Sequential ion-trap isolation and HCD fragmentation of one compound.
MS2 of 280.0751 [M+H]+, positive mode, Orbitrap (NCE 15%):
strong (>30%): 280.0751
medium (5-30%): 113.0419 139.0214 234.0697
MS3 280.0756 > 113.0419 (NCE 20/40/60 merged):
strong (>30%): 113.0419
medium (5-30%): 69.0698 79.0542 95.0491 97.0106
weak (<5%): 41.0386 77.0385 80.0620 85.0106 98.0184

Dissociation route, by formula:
C12H14N3O3S+ -(C6H5N3O3)-> C6H9S+
{"formula": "C12H13N3O3S", "smiles": "O=C(Nc1cnn(CC(=O)O)c1)c1cc(C)c(C)s1"}
